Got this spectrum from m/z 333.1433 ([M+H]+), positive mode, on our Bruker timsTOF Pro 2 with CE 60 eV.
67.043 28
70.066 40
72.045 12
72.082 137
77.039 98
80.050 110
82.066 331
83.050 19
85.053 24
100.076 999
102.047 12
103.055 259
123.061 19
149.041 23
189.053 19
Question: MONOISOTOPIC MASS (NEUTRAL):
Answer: 332.1348
Question: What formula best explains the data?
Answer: C15H19F3N2O3
Question: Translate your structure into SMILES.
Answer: CC1OCCNC1C(=O)NCCc1ccccc1OC(F)(F)F
